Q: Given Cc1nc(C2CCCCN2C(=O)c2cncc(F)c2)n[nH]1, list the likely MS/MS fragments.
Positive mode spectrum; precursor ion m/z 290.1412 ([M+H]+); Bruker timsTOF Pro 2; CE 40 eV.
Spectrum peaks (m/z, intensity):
(76.0188,6)
(84.0563,6)
(84.0815,4)
(92.0501,7)
(96.0250,80)
(96.0564,7)
(109.0763,5)
(110.0720,4)
(121.0639,2)
(122.0718,14)
(124.0198,100)
(134.0717,8)
(135.0791,7)
(138.1033,7)
(148.0872,5)
(150.1029,50)
Ion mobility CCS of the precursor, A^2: 169.5
